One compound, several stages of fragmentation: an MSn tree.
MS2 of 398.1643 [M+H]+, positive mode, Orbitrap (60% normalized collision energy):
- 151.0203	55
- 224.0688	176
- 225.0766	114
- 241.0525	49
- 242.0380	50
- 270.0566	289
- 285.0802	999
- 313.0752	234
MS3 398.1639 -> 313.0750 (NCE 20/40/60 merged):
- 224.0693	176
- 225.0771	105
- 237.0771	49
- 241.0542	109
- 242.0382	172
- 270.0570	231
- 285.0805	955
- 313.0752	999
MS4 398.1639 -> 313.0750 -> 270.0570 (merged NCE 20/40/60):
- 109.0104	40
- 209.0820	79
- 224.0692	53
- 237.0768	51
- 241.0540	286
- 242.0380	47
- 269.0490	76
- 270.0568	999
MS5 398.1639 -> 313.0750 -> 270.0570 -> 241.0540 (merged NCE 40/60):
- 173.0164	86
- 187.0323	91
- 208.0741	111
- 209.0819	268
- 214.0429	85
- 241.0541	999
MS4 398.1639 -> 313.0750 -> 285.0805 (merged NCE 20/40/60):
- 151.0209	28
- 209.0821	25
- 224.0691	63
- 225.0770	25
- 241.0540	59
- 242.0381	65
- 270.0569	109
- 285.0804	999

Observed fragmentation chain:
C20H24N5O2S+ -(C5H11N)-> C15H13N4O2S+ -(C2H3O)-> C13H10N4OS+ -(CHO)-> C12H9N4S+
C20H24N5O2S+ -(C5H11N)-> C15H13N4O2S+ -(CO)-> C14H13N4OS+
Composition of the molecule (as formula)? C20H23N5O2S. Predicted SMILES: COc1ccccc1-n1ncc2c(C)nnc(SCC(=O)N3CCCCC3)c21.
